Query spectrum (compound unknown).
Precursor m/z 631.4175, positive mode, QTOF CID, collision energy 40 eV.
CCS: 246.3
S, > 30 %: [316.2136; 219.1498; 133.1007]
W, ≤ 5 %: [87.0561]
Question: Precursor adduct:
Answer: [2M+H]+
Question: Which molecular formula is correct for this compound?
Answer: C17H25N5O
Question: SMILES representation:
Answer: CCc1nncn1CCNC(=O)NCc1c(C)cc(C)cc1C
